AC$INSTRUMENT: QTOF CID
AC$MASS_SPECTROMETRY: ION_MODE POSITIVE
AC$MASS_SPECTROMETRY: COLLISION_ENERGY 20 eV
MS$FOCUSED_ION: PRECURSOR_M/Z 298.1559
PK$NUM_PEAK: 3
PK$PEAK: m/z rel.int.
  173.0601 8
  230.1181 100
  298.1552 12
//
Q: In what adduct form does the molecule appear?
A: [M+H]+
Q: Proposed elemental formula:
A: C17H19N3O2
Q: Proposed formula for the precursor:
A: C17H20N3O2+
Q: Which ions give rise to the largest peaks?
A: 230.1181 C14H16NO2+, 173.0601 C11H9O2+
Q: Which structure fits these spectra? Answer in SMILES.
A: CCc1ccc2occ(C(=O)NCCCn3ccnc3)c2c1
